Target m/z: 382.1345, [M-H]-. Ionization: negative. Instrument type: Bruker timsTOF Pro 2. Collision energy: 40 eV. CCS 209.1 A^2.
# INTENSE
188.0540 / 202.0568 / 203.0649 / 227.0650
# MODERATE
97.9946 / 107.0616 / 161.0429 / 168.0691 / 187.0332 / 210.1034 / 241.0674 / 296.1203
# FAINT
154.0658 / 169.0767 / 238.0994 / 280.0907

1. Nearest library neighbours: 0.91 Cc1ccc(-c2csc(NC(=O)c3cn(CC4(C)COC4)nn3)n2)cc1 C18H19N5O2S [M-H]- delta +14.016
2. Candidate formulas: C17H15F2N9 (-0.2 ppm), C19H21N5O2S (+0.5 ppm), C11H25F3N3O6P (-4.0 ppm); 100 CHNOPSFCl formulas within 10 ppm
3. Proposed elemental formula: C19H21N5O2S
4. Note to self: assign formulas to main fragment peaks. 203.0649 C11H11N2S-, 202.0568 C11H10N2S-, 188.0540 C11H10NS-, 187.0332 C10H7N2S-, 107.0616 C6H7N2-
5. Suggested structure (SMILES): O1CC(C)(Cn2cc(C(=O)Nc3nc(-c4ccc(C)cc4C)cs3)nn2)C1
6. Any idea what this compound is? N-[4-(2,4-dimethylphenyl)-1,3-thiazol-2-yl]-1-[(3-methyloxetan-3-yl)methyl]-1H-1,2,3-triazole-4-carboxamide
